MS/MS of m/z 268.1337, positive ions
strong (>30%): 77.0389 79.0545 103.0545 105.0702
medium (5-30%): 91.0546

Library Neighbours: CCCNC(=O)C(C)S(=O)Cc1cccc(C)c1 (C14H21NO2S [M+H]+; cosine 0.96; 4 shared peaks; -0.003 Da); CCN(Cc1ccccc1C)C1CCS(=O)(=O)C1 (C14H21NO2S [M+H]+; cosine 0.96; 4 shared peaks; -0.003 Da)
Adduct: [M+H]+
Neutral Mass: 267.1259
Formula: C17H17NO2
Fragments: 105.0702 C8H9+, 103.0545 C8H7+, 91.0546 C7H7+, 79.0545 C6H7+, 77.0389 C6H5+
Rdbe: 10
Smiles: Cc1ccccc1C(=O)NCc1ccc2c(c1)COC2
Instrument: Bruker timsTOF Pro 2
Collision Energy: 60 eV
Ccs: 168.1
